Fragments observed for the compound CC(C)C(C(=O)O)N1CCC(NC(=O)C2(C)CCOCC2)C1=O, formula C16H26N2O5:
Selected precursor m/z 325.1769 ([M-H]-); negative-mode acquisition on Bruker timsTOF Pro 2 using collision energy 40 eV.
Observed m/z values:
{"peak_mz": [142.0870, 281.1879, 138.0925, 253.1563, 210.1138, 181.0980, 197.1062, 168.1026],
 "abundance": [100, 90, 25, 25, 22, 14, 14, 14],
 "annotation": ["C7H12NO2-", "C15H25N2O3-", "C8H12NO-", "C13H21N2O3-", "C11H16NO3-", "C9H13N2O2-", "", "C9H14NO2-"]}
